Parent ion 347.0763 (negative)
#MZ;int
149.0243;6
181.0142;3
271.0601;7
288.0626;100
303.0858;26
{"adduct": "[M-H]-", "formula": "C17H16O8", "fragments": "303.0858 C16H15O6-, 288.0626 C15H12O6-, 271.0601 C15H11O5-, 149.0243 C8H5O3-", "class": "Diphenylethers", "smiles": "COC(=O)c1cc(OC)cc(O)c1Oc1cc(C)cc(O)c1C(=O)O", "instrument": "Orbitrap ID-X", "collision_energy": "30% (normalized)"}
